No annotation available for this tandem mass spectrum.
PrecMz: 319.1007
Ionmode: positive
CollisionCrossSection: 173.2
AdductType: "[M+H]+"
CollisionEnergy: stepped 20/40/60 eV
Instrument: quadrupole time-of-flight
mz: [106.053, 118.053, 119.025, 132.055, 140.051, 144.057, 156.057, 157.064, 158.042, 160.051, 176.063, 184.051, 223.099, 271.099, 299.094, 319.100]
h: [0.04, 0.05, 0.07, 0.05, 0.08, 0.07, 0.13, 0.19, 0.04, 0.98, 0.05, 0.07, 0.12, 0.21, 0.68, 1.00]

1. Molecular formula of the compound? C15H12F2N4O2
2. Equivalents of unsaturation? 11
3. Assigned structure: O=C(Nc1cccc2nccn12)c1oc(C2CC2)nc1C(F)F
4. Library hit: 2-cyclopropyl-4-(difluoromethyl)-N-{imidazo[1,2-a]pyridin-5-yl}-1,3-oxazole-5-carboxamide
